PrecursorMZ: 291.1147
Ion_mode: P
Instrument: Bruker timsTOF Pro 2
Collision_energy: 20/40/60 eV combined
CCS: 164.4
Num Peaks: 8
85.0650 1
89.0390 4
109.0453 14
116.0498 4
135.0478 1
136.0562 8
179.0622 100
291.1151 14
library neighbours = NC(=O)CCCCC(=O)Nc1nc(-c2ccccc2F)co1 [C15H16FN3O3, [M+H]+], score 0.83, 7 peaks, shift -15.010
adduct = [M+H]+
formula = C15H15FN2O3
fragments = 179.0622 C9H8FN2O+, 136.0562 C8H7FN+, 109.0453 C7H6F+
diagnostic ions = 109.0453 = fluorobenzyl
smiles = O=C(Nc1nc(-c2ccccc2F)co1)C1CCOCC1
